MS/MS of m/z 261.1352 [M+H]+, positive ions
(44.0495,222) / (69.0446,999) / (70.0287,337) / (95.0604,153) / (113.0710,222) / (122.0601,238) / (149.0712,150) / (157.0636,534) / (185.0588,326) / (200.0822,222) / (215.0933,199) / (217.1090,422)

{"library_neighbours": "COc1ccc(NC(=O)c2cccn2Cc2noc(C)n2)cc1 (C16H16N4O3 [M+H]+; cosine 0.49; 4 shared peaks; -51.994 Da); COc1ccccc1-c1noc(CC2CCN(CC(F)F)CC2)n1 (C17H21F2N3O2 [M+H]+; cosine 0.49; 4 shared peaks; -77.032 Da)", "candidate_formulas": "C8H19F3N4S (-1.3 ppm), C13H16N4O2 (+2.3 ppm), C11H21N2O3P (-4.1 ppm), C12H21ClN2O2 (-4.7 ppm); 7 CHNOPSFCl formulas within 5 ppm", "formula": "C13H16N4O2", "precursor_ion": "C13H17N4O2+", "fragments": "217.1090 C11H13N4O+, 157.0636 C9H7N3+, 122.0601 C7H8NO+", "class": "Benzenoids > Benzene and substituted derivatives > Aniline and substituted anilines", "groups": "alcohol, methoxy, aniline nitrogen, benzene ring, pyrimidine", "smiles": "COc1ccc(Nc2nccc(NCCO)n2)cc1", "name": "Cardiogenol C", "instrument": "Orbitrap ID-X", "collision_energy": "NCE 60%"}
